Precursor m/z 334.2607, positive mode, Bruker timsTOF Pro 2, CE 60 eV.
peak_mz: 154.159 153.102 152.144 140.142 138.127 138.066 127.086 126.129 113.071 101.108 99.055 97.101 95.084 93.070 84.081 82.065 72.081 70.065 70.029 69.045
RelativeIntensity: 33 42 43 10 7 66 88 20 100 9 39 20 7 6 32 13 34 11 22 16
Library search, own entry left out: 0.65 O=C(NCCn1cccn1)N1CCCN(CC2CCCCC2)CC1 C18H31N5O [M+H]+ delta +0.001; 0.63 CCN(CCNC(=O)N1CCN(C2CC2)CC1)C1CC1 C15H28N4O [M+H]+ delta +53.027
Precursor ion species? [M+H]+
Give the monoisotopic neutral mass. 333.2529
Possible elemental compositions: C18H31N5O (+1.7 ppm), C15H32FN5O2 (-1.7 ppm), C18H39NS2 (+3.1 ppm), C17H36ClN3O (-3.8 ppm), C17H35NO5 (+5.7 ppm); 8 CHNOPSFCl formulas within 10 ppm
Proposed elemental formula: C18H31N5O
Assign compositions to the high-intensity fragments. 154.159 C10H20N+; 153.102 C8H13N2O+; 152.144 C10H18N+; 138.066 C6H8N3O+; 127.086 C6H11N2O+; 113.071 C5H9N2O+; 99.055 C4H7N2O+; 72.081 C4H10N+
Structure, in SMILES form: O=C(NCCn1ccnc1)N1CCCN(CC2CCCCC2)CC1
What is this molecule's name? 4-(cyclohexylmethyl)-N-[2-(1H-imidazol-1-yl)ethyl]-1,4-diazepane-1-carboxamide
